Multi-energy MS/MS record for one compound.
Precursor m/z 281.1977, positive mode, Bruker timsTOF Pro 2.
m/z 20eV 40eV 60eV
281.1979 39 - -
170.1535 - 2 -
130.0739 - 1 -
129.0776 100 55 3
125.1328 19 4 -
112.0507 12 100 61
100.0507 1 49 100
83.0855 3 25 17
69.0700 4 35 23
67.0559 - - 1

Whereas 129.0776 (C4H9N4O+) is the most intense fragment under gentle conditions, 100.0507 (C3H6N3O+) prevails under harsh ones.
ADDUCT: [M+H]+
FRAGMENTS: 129.0776 C4H9N4O+; 125.1328 C9H17+; 112.0507 C4H6N3O+; 100.0507 C3H6N3O+; 83.0855 C6H11+; 69.0700 C5H9+
FORMULA: C14H24N4O2
SMILES: O=c1[nH]nc(CNC(=O)C2CC(C)CC(C)(C)C2)n1C
